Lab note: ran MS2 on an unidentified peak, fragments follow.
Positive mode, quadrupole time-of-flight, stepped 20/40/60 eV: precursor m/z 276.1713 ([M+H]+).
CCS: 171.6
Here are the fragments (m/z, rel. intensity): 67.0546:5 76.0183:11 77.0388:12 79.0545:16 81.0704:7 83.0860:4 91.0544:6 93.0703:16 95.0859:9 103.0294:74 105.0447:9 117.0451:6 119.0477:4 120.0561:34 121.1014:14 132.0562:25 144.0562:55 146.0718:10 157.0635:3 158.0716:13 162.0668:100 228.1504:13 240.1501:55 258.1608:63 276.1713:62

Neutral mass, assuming [M+H]+: 276.1713 - 1.0073 = 275.1640 Da.
My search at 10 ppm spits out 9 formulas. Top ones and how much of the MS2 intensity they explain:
C8H21N9S -0.1 ppm, 13%
C15H21N3O2 +2.3 ppm, 90%
C10H22ClN7 +5.5 ppm, 30%
C8H18FN9O +8.0 ppm, 19%
Second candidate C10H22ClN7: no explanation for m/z 258.1608. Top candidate C15H21N3O2: C15H20N3O+.
Best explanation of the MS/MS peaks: C15H21N3O2 (+2.3 ppm, RDBE 7).
Top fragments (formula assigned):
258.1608 C15H20N3O+, loss of water (H2O)
240.1501 C15H18N3+, loss of two waters (H4O2)
162.0668 C8H8N3O+, loss of C7H14O
144.0562 C8H6N3+, loss of C7H16O2
103.0294 C6H3N2+, loss of C9H19NO2
Parts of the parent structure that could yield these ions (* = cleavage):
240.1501 *CC(Nc1ccc(C#N)cn1)C(*)C1CCCCC1
162.0668 *C(CO)Nc1ccc(C#N)cn1
144.0562 *CC(*)Nc1ccc(C#N)cn1
103.0294 *c1ccc(C#N)cn1
Structure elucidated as N#Cc1ccc(NC(CO)C(O)C2CCCCC2)nc1; its formula is C15H21N3O2.
